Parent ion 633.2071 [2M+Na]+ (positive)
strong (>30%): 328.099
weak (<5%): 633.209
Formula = C16H19NO3S
Fragments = 328.099 C16H19NNaO3S+
Instrument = Bruker timsTOF Pro 2
Collision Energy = 20/40/60 eV combined
Ccs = 224.9
